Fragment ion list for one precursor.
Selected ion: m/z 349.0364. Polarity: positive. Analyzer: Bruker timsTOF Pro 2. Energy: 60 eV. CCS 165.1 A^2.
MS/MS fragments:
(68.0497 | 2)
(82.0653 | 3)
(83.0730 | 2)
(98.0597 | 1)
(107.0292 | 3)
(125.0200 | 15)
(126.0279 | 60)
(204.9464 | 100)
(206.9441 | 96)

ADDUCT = [M+H]+
PRECURSOR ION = C13H16BrF2N2O2+
FRAGMENTS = 204.9464 C7H4BrF2+; 126.0279 C7H4F2+; 125.0200 C7H3F2+
FORMULA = C13H15BrF2N2O2
RDBE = 6
SMILES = NC(=O)C1(O)CCCN(Cc2c(F)ccc(Br)c2F)C1
